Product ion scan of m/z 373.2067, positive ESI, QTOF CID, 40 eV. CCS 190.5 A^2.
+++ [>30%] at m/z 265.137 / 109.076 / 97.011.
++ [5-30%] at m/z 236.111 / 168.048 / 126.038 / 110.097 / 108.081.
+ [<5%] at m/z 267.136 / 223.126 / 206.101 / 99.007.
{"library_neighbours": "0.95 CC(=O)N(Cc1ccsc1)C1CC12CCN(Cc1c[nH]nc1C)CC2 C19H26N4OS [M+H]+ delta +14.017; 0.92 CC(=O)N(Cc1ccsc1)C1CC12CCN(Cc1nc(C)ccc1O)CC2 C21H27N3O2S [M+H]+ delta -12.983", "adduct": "[M+H]+", "neutral_mass": "372.1984", "formula": "C20H28N4OS", "precursor_ion": "C20H29N4OS+", "fragments": "265.137 C14H21N2OS+, 236.111 C13H18NOS+, 168.048 C8H10NOS+, 126.038 C6H8NS+, 110.097 C7H12N+, 109.076 C6H9N2+, 108.081 C7H10N+, 97.011 C5H5S+", "groups": "amide, tertiary amine, piperidine, thiophene, pyrazole", "smiles": "CC(=O)N(Cc1ccsc1)C1CC12CCN(Cc1c(C)n[nH]c1C)CC2"}
